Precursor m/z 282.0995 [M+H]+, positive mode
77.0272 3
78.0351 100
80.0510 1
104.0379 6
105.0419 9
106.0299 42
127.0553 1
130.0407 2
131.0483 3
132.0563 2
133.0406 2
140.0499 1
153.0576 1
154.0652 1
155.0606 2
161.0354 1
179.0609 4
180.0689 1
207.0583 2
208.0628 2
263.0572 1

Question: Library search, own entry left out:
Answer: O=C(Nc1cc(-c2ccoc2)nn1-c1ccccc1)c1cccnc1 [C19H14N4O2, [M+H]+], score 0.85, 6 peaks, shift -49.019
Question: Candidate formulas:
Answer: C8H17Cl2N7 (-0.1 ppm), C14H11N5O2 (+3.4 ppm), C10H16FNO7 (+4.1 ppm), C13H15NO6 (+8.1 ppm); 25 CHNOPSFCl formulas within 10 ppm
Question: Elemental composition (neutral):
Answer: C14H11N5O2
Question: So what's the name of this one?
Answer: 5-(pyridine-3-amido)-1H-indazole-3-carboxamide
Question: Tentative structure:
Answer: NC(=O)c1n[nH]c2ccc(NC(=O)c3cccnc3)cc12
Question: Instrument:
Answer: Bruker timsTOF Pro 2
Question: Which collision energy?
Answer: 60 eV
Question: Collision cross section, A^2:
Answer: 162.4
